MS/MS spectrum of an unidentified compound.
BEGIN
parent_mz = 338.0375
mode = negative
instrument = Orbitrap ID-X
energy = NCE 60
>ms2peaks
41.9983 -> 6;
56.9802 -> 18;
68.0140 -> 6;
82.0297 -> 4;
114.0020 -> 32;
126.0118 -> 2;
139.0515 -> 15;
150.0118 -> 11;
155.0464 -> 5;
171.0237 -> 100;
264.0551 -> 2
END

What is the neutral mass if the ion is [M-H]-? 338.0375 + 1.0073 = 339.0448 Da.
Of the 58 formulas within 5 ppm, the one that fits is C14H14ClN3O3S (+1.0 ppm, RDBE 9).
Working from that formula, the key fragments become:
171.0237 C6H7N2O2S-, loss of C8H6ClNO
150.0118 C8H5ClN-, loss of C6H8N2O3S
139.0515 C6H7N2O2-, loss of C8H6ClNOS
56.9802 C2HS-, loss of C12H12ClN3O3
41.9983 CNO-, loss of C13H13ClN2O2S; cyanate
Parts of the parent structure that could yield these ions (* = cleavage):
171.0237 *Sc1cc(=O)n(C)c(=O)n1C
139.0515 *c1cc(=O)n(C)c(=O)n1C
The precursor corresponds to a C14H14ClN3O3S species with structure c1cc(NC(=O)CSc2cc(=O)n(C)c(=O)n2C)ccc1Cl.
